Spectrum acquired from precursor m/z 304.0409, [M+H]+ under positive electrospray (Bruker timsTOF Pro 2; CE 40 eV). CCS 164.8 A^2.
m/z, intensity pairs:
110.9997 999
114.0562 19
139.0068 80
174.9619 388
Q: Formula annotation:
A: C12H14ClNO4S
Q: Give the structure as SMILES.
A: O=C(O)CN(CC1CC1)S(=O)(=O)c1cccc(Cl)c1
